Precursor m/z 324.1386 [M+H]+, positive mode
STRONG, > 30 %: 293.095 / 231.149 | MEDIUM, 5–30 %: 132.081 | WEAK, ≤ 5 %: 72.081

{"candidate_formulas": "C15H18F5NO (+1.4 ppm), C15H21N3O3S (+3.0 ppm), C13H23F2N3S2 (+3.6 ppm), C13H23FNO5P (+4.8 ppm); 21 CHNOPSFCl formulas within 5 ppm", "formula": "C15H21N3O3S", "neutral_losses": "CH5N (methylamine) to 293.095", "smiles": "O=S(=O)(NC)N1Cc2ccccc2CC1C(=O)N1CCCC1", "instrument": "Orbitrap ID-X", "collision_energy": "15% (normalized)"}
